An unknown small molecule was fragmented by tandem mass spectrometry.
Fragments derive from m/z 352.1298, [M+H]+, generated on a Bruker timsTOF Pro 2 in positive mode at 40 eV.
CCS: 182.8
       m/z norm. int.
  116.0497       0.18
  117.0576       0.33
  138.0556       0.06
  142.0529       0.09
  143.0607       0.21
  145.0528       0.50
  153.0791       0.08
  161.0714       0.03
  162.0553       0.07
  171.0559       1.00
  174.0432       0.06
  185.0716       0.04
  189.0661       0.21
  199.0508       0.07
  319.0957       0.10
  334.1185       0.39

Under [M+H]+, neutral M equals 352.1298 - 1.0073 = 351.1225 Da.
Q: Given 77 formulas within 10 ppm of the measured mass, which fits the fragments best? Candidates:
C12H17N9O2S -0.2 ppm, 100%
C16H18FN3O5 -1.5 ppm, 100%
C19H17N3O4 +1.8 ppm, 100%
C14H18ClN7O2 +4.2 ppm, 100%
Tie-break: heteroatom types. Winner C19H17N3O4 (+1.8 ppm, RDBE 13); runner-up C12H17N9O2S needs more element kinds.
Assign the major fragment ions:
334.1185 C19H16N3O3+, loss of water (H2O)
319.0957 C18H13N3O3+, loss of CH5O
171.0559 C10H7N2O+, loss of C9H11NO3
143.0607 C9H7N2+, loss of C10H11NO4
142.0529 C9H6N2+, loss of C10H12NO4
Substructure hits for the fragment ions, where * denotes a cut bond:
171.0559 *c1nn(-c2ccccc2)ccc1=O
Compound: O=c1ccn(-c2ccccc2)nc1C(=O)Nc1ccc(OC)cc1OC; Formula: C19H17N3O4
